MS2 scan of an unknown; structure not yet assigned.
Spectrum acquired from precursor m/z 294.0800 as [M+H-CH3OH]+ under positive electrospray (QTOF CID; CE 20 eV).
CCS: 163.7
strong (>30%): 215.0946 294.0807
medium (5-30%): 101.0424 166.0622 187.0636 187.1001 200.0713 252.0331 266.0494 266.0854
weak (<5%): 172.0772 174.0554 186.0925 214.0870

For [M+H-CH3OH]+ the neutral molecule weighs 294.0800 + 31.0189 = 325.0989.
Exam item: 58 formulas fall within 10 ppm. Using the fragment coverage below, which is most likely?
C14H17FN3O3P -0.7 ppm, 82%
C15H19NO5S +1.7 ppm, 94%
C17H16N3O2P +2.8 ppm, 24%
C10H20ClN5O3S +4.3 ppm, 94%
C9H20N5O4PS +4.8 ppm, 41%
Fragment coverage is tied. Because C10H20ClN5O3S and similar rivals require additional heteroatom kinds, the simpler C15H19NO5S is chosen (+1.7 ppm; RDBE 7).
What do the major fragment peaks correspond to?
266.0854 C13H16NO3S+, loss of carbon monoxide (CO)
266.0494 C12H12NO4S+, loss of ethylene (C2H4)
252.0331 C11H10NO4S+, loss of C3H6
215.0946 C13H13NO2+, loss of CH3O2S
214.0870 C13H12NO2+, loss of CH4O2S
200.0713 C12H10NO2+, loss of C2H6O2S
187.1001 C12H13NO+, loss of C2H3O3S
187.0636 C11H9NO2+, loss of C3H7O2S
186.0925 C12H12NO+, loss of C2H4O3S
Fragmentation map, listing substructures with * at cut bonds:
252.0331 *C(*)C(=O)N1CCOc2ccc(S(C)(=O)=O)cc21
215.0946 *c1ccc2c(c1)N(C(=O)C(*)C1CC1)CCO2
214.0870 *c1ccc2c(c1)N(C(=O)C(*)C1CC1)CCO2
With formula C15H19NO5S, the structure that explains the spectrum is COC(C(=O)N1CCOc2ccc(S(C)(=O)=O)cc21)C1CC1.
